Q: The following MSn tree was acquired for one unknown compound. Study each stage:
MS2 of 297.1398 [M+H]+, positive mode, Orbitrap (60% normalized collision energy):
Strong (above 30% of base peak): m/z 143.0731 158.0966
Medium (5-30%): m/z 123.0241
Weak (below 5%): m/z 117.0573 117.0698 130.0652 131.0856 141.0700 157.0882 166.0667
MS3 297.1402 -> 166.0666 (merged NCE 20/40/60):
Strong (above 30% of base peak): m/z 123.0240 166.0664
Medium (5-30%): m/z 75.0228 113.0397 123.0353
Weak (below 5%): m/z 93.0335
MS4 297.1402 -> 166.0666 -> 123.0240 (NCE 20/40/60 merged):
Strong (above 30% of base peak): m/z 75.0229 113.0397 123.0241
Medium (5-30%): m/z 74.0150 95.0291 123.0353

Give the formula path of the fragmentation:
C18H18FN2O+ -(C9H9N)-> C9H9FNO+ -(C2H5N)-> C7H4FO+
Formula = C18H17FN2O
Smiles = c1(CCNC(=O)c2ccccc2F)c(C)[nH]c2ccccc12
